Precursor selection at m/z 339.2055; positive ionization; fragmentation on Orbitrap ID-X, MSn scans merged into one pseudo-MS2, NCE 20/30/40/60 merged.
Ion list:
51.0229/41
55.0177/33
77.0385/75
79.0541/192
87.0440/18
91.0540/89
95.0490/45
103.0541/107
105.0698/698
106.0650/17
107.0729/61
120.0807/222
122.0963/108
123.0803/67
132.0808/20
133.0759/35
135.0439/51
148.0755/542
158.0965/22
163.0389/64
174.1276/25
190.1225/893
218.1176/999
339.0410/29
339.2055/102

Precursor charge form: [M+H]+
neutral_monoisotopic_mass: 338.1994
The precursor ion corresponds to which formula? C21H27N2O2+
Identify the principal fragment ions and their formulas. 218.1176 C13H16NO2+, 190.1225 C12H16NO+, 105.0698 C8H9+
How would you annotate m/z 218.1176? C13H16NO2+
Seeing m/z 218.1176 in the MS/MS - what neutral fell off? C8H11N
Are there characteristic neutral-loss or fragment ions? 77.0385 = phenyl
Give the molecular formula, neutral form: C21H26N2O2
Unsaturation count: 10
Functional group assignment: amide, benzene ring
SMILES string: Cc1cccc(NC(=O)CCCC(=O)Nc2cccc(C)c2C)c1C
Proper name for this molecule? N,N'-bis(2,3-dimethylphenyl)pentanediamide
